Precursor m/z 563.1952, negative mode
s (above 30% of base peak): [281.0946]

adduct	[2M-H]-
neutral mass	282.1016
formula	C13H15FN2O4
precursor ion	C26H29F2N4O8-
fragments	281.0946 C13H14FN2O4-
instrument	Bruker timsTOF Pro 2
collision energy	20 eV
ccs	218.9
